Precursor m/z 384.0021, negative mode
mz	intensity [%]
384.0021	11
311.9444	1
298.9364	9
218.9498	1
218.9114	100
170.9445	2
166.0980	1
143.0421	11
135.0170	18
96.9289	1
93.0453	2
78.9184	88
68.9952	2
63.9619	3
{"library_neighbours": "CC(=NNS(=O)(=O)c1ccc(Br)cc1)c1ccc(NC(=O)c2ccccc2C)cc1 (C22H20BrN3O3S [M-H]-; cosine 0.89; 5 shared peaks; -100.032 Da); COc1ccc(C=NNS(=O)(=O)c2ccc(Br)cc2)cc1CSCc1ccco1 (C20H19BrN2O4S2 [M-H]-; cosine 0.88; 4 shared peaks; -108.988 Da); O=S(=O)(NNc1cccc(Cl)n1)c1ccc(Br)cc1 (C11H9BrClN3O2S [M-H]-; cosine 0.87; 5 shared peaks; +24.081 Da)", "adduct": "[M-H]-", "formula": "C14H16BrN3O3S", "diagnostic_ions": "78.9184 = bromide", "smiles": "O=S(=O)(Nc1cnn(CC2CCCO2)c1)c1cccc(Br)c1", "instrument": "Orbitrap ID-X", "collision_energy": "NCE 45"}
